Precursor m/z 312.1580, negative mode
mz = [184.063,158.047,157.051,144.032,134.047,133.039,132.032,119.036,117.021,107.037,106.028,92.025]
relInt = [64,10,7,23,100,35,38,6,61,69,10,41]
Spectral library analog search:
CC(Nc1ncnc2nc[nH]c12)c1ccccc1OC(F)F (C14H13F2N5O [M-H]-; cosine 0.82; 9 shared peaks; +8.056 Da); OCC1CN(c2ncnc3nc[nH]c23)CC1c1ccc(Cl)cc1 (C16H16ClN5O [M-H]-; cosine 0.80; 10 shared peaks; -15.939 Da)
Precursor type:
[M-H]-
Candidate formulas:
C15H19N7O (+0.5 ppm), C10H19F4N7 (+4.7 ppm), C17H28ClNS (+7.0 ppm), C19H23NO3 (-8.0 ppm); 26 CHNOPSFCl formulas within 10 ppm
Chemical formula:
C15H19N7O
Parent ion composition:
C15H18N7O-
Annotate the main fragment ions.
184.063 C9H6N5-; 144.032 C6H2N5-; 134.047 C5H4N5-; 132.032 C5H2N5-; 117.021 C5HN4-
Diagnostic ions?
134.047 = deprotonated adenine
Structural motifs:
methoxy; pyrrolidine; imidazole; pyrimidine
Compound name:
6-[(2S,4R)-2-(4,5-dimethyl-1H-imidazol-2-yl)-4-methoxypyrrolidin-1-yl]-7H-purine
Predicted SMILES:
N1(c2ncnc3nc[nH]c23)CC(OC)CC1c1nc(C)c(C)[nH]1
Which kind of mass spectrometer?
Bruker timsTOF Pro 2
Energy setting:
60 eV
Collision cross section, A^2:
177.3
